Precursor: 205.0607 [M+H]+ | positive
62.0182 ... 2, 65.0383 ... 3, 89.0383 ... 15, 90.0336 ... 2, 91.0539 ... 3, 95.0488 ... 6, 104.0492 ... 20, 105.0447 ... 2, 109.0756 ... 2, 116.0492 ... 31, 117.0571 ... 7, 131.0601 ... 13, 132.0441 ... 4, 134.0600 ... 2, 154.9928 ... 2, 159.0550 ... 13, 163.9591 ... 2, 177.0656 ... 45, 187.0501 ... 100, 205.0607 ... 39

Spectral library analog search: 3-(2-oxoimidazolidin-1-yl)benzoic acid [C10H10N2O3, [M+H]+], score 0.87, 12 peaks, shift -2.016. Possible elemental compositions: C10H8N2O3 (-0.3 ppm), C7H12ClF3O (+2.7 ppm), C6H12F3O2P (+3.5 ppm), C5H9ClN6O (+3.9 ppm); 6 CHNOPSFCl formulas within 5 ppm. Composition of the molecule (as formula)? C10H8N2O3. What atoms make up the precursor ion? C10H9N2O3+. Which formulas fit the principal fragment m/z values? 187.0501 C10H7N2O2+; 177.0656 C9H9N2O2+; 159.0550 C9H7N2O+; 131.0601 C8H7N2+; 89.0383 C7H5+. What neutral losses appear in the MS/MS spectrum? H2O (water) to 187.0501, CO (carbon monoxide) to 177.0656, CH2O2 (formic acid (or H2O + CO)) to 159.0550. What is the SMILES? O=C(O)c1cccc(-n2cc[nH]c2=O)c1. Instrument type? Orbitrap ID-X. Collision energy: NCE 20/30/60 merged.
